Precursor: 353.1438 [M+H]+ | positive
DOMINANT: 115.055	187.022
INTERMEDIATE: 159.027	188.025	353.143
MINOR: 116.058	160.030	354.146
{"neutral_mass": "352.1358", "candidate_formulas": "C19H26ClO2P (+1.8 ppm), C19H20N4OS (+2.1 ppm), C16H18F6N2 (-2.5 ppm), C15H26ClFN2O2S (-6.3 ppm); 77 CHNOPSFCl formulas within 10 ppm", "formula": "C19H20N4OS", "precursor_ion": "C19H21N4OS+", "smiles": "c1ccccc1-c1ccsc1C(=O)N1CCC(Cn2ccnn2)CC1", "name": "1-(3-phenylthiophene-2-carbonyl)-4-[(1H-1,2,3-triazol-1-yl)methyl]piperidine", "instrument": "Bruker timsTOF Pro 2", "collision_energy": "20/40/60 eV combined", "ccs": "176.6"}
